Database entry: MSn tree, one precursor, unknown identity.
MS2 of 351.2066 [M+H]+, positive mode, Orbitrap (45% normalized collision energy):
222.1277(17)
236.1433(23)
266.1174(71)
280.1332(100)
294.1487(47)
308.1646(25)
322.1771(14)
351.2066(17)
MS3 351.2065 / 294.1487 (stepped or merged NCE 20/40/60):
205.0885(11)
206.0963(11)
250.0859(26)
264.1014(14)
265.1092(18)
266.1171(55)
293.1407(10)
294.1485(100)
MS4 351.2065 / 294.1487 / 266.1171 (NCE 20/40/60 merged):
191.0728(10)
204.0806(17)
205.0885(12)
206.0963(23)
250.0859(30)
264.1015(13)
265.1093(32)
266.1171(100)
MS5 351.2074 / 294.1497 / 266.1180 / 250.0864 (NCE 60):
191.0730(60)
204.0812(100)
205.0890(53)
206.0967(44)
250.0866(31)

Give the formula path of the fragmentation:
C22H27N2O2+, minus C3H7N gives C19H20NO2+, minus C2H4 gives C17H16NO2+, minus CH4 gives C16H12NO2+
Formula	C22H26N2O2
Class	Alkaloids and derivatives > Eburnan-type alkaloids
Np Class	Alkaloids; Tryptophan alkaloids; Aspidosperma type
Smiles	CCOC(=O)C1=CC2(CC)CCCN3CCc4c(n1c1ccccc41)C32
Name	vinpocetine
Reported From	Catharanthus roseus
